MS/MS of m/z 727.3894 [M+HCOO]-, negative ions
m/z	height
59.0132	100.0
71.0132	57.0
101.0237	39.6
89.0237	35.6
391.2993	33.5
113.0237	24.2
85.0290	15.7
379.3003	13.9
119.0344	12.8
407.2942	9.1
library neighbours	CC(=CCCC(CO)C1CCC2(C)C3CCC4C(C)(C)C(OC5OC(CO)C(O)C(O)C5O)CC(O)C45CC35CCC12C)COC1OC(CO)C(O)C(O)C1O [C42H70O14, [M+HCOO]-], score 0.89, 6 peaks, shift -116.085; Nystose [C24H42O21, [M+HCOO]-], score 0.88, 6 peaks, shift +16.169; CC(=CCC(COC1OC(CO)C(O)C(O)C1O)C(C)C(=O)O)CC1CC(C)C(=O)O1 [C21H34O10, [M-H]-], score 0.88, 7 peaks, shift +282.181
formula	C36H58O12
precursor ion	C37H59O14-
fragments	101.0237 C4H5O3-, 71.0132 C3H3O2-, 59.0132 C2H3O2-
diagnostic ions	113.0237 = hexuronic-acid or hexose ring fragment; 59.0132 = acetate or sugar cross-ring ion
rdbe	8
groups	carboxylic acid, alcohol, glycoside
smiles	CC1(C)CCC2(C(=O)O)C(O)CC3(C)C(=CCC4C5(C)CC(O)C(OC6OC(CO)C(O)C(O)C6O)C(CO)(CO)C5CCC43C)C2C1
instrument	Orbitrap ID-X
collision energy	60% (normalized)
